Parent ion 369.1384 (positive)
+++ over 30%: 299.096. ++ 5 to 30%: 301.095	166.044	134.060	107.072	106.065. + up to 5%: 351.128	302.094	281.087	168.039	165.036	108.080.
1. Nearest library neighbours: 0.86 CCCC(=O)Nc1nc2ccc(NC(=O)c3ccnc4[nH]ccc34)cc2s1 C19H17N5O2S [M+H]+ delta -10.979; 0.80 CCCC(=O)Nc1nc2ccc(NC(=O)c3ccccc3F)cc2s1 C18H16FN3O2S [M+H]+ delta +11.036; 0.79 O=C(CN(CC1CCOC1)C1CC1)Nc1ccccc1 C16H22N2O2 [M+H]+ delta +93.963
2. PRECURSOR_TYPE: [M+H]+
3. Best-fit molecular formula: C19H20N4O2S
4. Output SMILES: CCCC(=O)Nc1nc2ccc(NC(=O)Cc3cnccc3C)cc2s1
5. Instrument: Bruker timsTOF Pro 2
6. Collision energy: 40 eV
7. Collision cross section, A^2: 192.5
